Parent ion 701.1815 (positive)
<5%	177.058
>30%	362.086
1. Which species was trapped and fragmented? [2M+Na]+
2. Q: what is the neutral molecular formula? C16H21NO3S2
3. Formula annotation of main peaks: 362.086 C16H21NNaO3S2+
4. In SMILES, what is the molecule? COc1cccc(CS(=O)(=O)Cc2csc(C(C)(C)C)n2)c1
5. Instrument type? Bruker timsTOF Pro 2
6. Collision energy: 20/40/60 eV combined
7. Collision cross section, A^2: 247.7
